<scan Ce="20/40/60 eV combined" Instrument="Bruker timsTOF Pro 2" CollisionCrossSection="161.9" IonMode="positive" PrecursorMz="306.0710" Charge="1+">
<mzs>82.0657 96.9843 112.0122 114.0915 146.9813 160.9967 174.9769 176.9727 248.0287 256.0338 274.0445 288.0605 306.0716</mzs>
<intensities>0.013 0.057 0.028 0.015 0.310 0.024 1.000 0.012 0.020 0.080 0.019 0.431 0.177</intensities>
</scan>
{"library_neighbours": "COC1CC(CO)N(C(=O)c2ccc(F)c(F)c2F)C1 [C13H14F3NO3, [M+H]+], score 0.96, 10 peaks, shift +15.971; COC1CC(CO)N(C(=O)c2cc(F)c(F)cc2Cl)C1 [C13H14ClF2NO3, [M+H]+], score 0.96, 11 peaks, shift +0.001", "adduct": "[M+H]+", "candidate_formulas": "C9H15F4N3S2 (-2.1 ppm), C13H14ClF2NO3 (+2.3 ppm), C10H12FN3O7 (-7.2 ppm); 57 CHNOPSFCl formulas within 10 ppm", "formula": "C13H14ClF2NO3", "precursor_ion": "C13H15ClF2NO3+", "fragments": "288.0605 C13H13ClF2NO2+; 256.0338 C12H9ClF2NO+; 174.9769 C7H2ClF2O+; 146.9813 C6H2ClF2+", "smiles": "COC1CC(CO)N(C(=O)c2cc(F)c(Cl)cc2F)C1", "name": "[(2S,4S)-1-(4-chloro-2,5-difluorobenzoyl)-4-methoxypyrrolidin-2-yl]methanol"}
